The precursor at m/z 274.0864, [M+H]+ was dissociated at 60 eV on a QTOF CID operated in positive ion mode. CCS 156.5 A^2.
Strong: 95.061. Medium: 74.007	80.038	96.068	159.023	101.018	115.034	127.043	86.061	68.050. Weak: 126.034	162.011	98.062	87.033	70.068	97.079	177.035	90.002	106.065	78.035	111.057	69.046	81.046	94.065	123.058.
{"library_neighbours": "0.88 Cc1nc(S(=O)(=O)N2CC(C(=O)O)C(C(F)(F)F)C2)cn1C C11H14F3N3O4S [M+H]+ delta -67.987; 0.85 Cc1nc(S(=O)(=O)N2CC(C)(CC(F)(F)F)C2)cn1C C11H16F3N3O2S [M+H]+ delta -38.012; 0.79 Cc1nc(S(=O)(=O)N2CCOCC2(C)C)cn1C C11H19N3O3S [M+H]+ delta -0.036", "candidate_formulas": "C11H11N7S (-2.0 ppm), C10H15N3O4S (+2.9 ppm), C8H12FN7OS (-6.2 ppm); 36 CHNOPSFCl formulas within 10 ppm", "formula": "C10H15N3O4S", "fragments": "95.061 C5H7N2+; 80.038 C4H4N2+; 74.007 C2H4NS+", "name": "1-[(1,2-dimethyl-1H-imidazol-4-yl)sulfonyl]pyrrolidine-3-carboxylic acid", "smiles": "Cc1nc(S(=O)(=O)N2CCC(C(=O)O)C2)cn1C"}
